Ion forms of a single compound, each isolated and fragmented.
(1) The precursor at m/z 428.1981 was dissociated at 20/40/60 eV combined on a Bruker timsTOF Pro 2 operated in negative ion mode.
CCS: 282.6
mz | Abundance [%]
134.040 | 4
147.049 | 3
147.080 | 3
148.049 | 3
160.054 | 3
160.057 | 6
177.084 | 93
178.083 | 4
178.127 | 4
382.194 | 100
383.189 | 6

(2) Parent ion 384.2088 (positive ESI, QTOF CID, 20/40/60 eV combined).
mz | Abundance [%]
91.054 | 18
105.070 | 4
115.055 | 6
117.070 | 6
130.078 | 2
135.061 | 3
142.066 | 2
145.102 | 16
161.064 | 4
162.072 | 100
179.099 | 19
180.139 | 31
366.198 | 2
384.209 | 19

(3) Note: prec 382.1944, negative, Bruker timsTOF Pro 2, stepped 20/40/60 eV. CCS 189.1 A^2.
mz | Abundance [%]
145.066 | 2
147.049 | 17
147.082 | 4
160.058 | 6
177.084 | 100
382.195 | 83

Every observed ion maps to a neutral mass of 383.1999 from 428.1981 as [M+HCOO]-, 383.2015 from 384.2088 as [M+H]+, 383.2017 from 382.1944 as [M-H]-.
Molecular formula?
C22H26FN3O2
Annotate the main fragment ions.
from the [M+HCOO]- precursor, 382.194 C22H25FN3O2-; 177.084 C10H10FN2-; 160.057 C10H7FN-; 147.049 C9H6FN-; 134.040 C8H5FN-
Proposed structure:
CC(CO)(CNC(=O)NCCc1c[nH]c2ccc(F)cc12)Cc1ccccc1
Exam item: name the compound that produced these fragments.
1-(2-benzyl-3-hydroxy-2-methylpropyl)-3-[2-(5-fluoro-1H-indol-3-yl)ethyl]urea
